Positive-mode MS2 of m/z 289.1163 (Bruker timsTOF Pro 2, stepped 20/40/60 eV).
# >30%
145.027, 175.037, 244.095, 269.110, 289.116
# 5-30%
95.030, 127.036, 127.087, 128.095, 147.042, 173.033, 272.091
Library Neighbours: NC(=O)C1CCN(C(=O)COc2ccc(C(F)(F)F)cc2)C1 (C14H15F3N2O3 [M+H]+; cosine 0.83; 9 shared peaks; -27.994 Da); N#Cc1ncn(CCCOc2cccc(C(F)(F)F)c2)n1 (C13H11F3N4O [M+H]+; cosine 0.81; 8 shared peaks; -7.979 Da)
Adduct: [M+H]+
Neutral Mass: 288.1086
Formula: C13H15F3N2O2
Smiles: NC1CCN(C(=O)COc2ccc(C(F)(F)F)cc2)C1
